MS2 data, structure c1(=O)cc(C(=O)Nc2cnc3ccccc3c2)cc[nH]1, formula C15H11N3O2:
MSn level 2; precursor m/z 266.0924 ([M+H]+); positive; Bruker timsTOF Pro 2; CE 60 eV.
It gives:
[89.0393, 16] / [90.0469, 16] / [91.0546, 10] / [101.0391, 7] / [116.0499, 25] / [117.0578, 100] / [128.0501, 17] = C9H6N+ / [143.0609, 6] = C9H7N2+ / [144.0683, 4] = C9H8N2+ / [145.0763, 5] = C9H9N2+ /
[155.0612, 5] = C10H7N2+ / [171.0558, 39] = C10H7N2O+
